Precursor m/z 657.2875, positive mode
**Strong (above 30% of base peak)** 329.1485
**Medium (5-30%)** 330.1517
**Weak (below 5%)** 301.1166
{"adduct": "[2M+H]+", "formula": "C16H19F3N2O2", "instrument": "Bruker timsTOF Pro 2", "collision_energy": "stepped 20/40/60 eV", "ccs": "252.3"}
